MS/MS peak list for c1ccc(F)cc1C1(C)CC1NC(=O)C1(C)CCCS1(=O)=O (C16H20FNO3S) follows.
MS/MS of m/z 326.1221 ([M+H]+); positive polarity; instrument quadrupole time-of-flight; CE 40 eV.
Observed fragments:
73.0114 (51)
83.0490 (38)
87.0263 (61)
103.0543 (62)
109.0458 (639)
115.0216 (145)
123.0611 (101)
129.0700 (81)
134.0531 (78)
147.0606 (63)
149.0770 (999)
161.0270 (98)
Collision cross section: 170.9
